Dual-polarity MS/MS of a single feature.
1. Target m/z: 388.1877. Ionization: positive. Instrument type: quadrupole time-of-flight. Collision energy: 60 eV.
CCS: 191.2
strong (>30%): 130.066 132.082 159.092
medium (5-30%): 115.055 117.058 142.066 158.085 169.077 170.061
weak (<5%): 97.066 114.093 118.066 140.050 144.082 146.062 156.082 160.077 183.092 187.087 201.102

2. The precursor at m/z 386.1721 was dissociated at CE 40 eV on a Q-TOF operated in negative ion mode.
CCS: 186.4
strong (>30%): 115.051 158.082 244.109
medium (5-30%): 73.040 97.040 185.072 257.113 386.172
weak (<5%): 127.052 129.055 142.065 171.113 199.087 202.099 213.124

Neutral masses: 387.1804 from 388.1877 as [M+H]+, 387.1794 from 386.1721 as [M-H]-.
FORMULA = C20H25N3O5
FRAGMENTS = from the [M+H]+ precursor, 170.061 C11H8NO+; 159.092 C10H11N2+; 142.066 C10H8N+; 132.082 C9H10N+; 130.066 C9H8N+
SMILES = C1COCCC1(CNC(=O)C(Cc1c[nH]c2ccccc12)NC(C)=O)C(=O)O
